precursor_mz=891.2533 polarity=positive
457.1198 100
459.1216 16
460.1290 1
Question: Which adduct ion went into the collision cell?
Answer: [2M+Na]+
Question: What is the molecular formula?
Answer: C21H23FN2O5S
Question: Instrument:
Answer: Bruker timsTOF Pro 2
Question: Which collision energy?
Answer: 60 eV
Question: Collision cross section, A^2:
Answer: 287.0
